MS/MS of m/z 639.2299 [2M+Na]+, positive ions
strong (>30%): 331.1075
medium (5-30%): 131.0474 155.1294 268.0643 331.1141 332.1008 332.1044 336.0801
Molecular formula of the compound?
C15H20N2O3S
What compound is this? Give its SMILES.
CC(C)(C#N)C(=O)Nc1ccc(S(=O)(=O)C(C)(C)C)cc1
Instrument:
Bruker timsTOF Pro 2
Collision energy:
40 eV
Collision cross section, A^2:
249.6
